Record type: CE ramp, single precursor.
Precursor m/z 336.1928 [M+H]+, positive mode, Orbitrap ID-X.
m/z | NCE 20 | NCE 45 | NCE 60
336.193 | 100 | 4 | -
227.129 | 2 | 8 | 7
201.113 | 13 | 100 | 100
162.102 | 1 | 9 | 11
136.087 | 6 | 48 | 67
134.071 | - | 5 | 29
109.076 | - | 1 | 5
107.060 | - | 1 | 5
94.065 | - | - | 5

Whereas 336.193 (C18H22N7+) is the most intense fragment under gentle conditions, 201.113 (C11H13N4+) prevails under harsh ones.
{"formula": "C18H21N7", "smiles": "Cc1ccnc(N2CCN(c3nccn4nc(C5CC5)cc34)CC2)n1", "name": "2-(4-{2-cyclopropylpyrazolo[1,5-a]pyrazin-4-yl}piperazin-1-yl)-4-methylpyrimidine"}
